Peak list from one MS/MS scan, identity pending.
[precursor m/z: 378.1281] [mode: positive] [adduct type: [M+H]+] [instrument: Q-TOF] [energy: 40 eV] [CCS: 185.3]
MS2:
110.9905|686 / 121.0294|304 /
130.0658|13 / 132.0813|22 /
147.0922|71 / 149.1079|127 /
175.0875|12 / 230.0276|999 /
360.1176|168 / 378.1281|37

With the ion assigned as [M+H]+, the free molecule has mass 378.1281 - 1.0073 = 377.1208.
Mass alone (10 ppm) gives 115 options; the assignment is C21H19N3O2S, error +2.7 ppm, RDBE 14.
Product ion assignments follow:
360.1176 C21H18N3OS+, loss of water (H2O)
230.0276 C12H8NO2S+, loss of C9H12N2
149.1079 C9H13N2+, loss of C12H7NO2S
147.0922 C9H11N2+, loss of C12H9NO2S
110.9905 C5H3OS+, loss of C16H17N3O
The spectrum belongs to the C21H19N3O2S compound O=C(Nc1ccc(C(=O)N2CCCC2c2cccnc2)cc1)c1cccs1.
Note: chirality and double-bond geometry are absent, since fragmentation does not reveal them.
